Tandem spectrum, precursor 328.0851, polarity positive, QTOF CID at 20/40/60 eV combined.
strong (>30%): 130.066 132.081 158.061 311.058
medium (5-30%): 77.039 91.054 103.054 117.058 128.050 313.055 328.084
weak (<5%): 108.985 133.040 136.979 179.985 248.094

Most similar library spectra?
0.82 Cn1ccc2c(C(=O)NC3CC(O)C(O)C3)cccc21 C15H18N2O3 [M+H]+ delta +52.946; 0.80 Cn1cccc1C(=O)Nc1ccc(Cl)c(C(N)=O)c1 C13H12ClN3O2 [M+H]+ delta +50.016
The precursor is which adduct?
[M+H]+
Q: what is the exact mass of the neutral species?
327.0775
Top-ranked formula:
C17H14ClN3O2
Formula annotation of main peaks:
311.058 C17H12ClN2O2+, 158.061 C10H8NO+, 130.066 C9H8N+
Which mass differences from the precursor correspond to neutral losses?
H3N (ammonia) to 311.058
Substructure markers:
77.039 = phenyl
Note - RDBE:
12
Functional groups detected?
amide; benzene ring; indole; aryl chloride
Give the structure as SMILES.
c1(C(=O)Nc2ccc(Cl)c(C(N)=O)c2)cccc2c1ccn2C
Compound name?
N-(3-carbamoyl-4-chlorophenyl)-1-methyl-1H-indole-4-carboxamide
